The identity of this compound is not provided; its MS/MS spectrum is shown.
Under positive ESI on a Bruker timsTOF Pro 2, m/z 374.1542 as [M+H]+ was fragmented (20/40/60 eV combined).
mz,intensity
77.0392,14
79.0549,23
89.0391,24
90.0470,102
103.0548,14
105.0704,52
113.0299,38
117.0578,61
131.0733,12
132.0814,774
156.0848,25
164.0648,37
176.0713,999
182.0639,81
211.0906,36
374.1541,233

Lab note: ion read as [M+H]+, so M = 374.1542 - 1.0073 = 373.1469 Da.
Formula: C19H23N3O3S, +2.4 ppm, RDBE 10 (one of 84 candidates at 10 ppm).
Taking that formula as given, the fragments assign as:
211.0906 C10H15N2OS+, loss of C9H9NO2
182.0639 C9H12NOS+, loss of C10H12N2O2
176.0713 C10H10NO2+, loss of C9H14N2OS
132.0814 C9H10N+, loss of C10H14N2O3S
117.0578 C8H7N+, loss of C11H17N2O3S
113.0299 C5H7NS+, loss of C14H17N2O3
90.0470 C7H6+, loss of C12H18N3O3S
Thus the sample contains 2-methyl-4-(2-methylpropyl)-N-{[4-(2-oxo-1,3-oxazolidin-3-yl)phenyl]methyl}-1,3-thiazole-5-carboxamide (C19H23N3O3S), drawn as Cc1nc(CC(C)C)c(C(=O)NCc2ccc(N3CCOC3=O)cc2)s1.
